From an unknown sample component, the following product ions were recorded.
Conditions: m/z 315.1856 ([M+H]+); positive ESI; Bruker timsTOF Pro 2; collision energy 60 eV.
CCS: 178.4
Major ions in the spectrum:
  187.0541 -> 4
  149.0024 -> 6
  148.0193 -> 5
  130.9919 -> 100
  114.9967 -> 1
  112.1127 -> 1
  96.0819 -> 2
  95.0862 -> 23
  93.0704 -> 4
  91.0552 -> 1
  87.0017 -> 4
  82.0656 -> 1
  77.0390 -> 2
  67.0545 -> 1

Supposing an [M+H]+ ion, M works out to 315.1856 - 1.0073 = 314.1783 Da.
Against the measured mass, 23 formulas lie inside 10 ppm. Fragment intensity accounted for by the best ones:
C14H23F5N2 +0.6 ppm, 85%
C14H26N4O2S +2.2 ppm, 93%
C13H28ClFN2O3 +3.4 ppm, 68%
C11H25ClF2N6 -4.5 ppm, 68%
The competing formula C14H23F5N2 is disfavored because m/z 87.0017, explained by C14H26N4O2S as C2H3N2S+, is not a subformula ion of it.
Result: C14H26N4O2S explains the most MS/MS signal at +2.2 ppm, RDBE 4.
Main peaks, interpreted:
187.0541 C7H11N2O2S+, loss of C7H16N2
130.9919 C3H3N2O2S+, loss of C11H24N2
95.0862 C7H11+, loss of C7H16N4O2S
93.0704 C7H9+, loss of C7H18N4O2S
87.0017 C2H3N2S+, loss of C12H24N2O2
Output: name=N-[2-(aminomethyl)cyclohexyl]-1-(butan-2-yl)-1H-imidazole-4-sulfonamide; formula=C14H26N4O2S; smiles=CCC(C)n1cnc(S(=O)(=O)NC2CCCCC2CN)c1
